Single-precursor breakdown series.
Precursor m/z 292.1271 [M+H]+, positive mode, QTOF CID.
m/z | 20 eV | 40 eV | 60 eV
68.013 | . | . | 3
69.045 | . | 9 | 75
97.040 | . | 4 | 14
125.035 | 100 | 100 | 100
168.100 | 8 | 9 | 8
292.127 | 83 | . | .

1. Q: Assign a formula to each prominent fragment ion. 125.035 C5H5N2O2+; 69.045 C3H5N2+
2. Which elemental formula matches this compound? C12H16F3N3O2
3. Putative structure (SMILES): Cn1cc(C(=O)N2CCCC(CC(F)(F)F)C2)[nH]c1=O
4. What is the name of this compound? 1-methyl-4-[3-(2,2,2-trifluoroethyl)piperidine-1-carbonyl]-2,3-dihydro-1H-imidazol-2-one
